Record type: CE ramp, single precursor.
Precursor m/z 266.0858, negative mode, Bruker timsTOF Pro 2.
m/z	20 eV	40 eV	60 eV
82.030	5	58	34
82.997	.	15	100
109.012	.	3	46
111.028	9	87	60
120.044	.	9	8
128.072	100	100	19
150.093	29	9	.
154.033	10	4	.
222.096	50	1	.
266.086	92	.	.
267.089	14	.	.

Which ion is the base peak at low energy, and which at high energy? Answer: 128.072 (C6H10NO2-) and 82.997 (C4H3S-), respectively.
- Precursor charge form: [M-H]-
- What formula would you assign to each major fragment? 222.096 C12H16NOS-, 150.093 C9H12NO-, 128.072 C6H10NO2-, 111.028 C6H7S-, 109.012 C6H5S-, 82.997 C4H3S-, 82.030 C4H4NO-
- Formula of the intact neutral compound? C13H17NO3S
- Top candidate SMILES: CC1(C(=O)O)CCN(C(=O)CCc2cccs2)C1
